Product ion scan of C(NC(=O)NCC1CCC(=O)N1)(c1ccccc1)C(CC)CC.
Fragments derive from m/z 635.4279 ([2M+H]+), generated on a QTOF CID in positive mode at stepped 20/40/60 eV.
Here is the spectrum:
- over 30%: 105.0704, 115.0869, 158.0931, 318.2184
- 5 to 30%: 91.0545, 98.0601, 119.0860, 141.0665, 161.1329
- up to 5%: 635.4245
CCS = 254.7
